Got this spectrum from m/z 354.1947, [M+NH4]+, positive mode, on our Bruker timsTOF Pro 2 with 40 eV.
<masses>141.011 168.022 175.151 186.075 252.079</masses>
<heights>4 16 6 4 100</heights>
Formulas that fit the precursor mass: C18H25ClN2O2 (+1.2 ppm), C17H25N2O3P (+1.8 ppm), C13H26Cl2N6 (+3.8 ppm), C24H20N2 (-5.3 ppm), C9H18F2N10O2 (+7.9 ppm); 42 CHNOPSFCl formulas within 10 ppm. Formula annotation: C18H25ClN2O2. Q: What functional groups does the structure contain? amide, benzene ring, aryl chloride. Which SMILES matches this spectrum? C=C(C)CN(C)C(=O)c1cc(CNC(=O)C(C)(C)C)ccc1Cl. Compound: 2-chloro-5-[(2,2-dimethylpropanamido)methyl]-N-methyl-N-(2-methylprop-2-en-1-yl)benzamide.
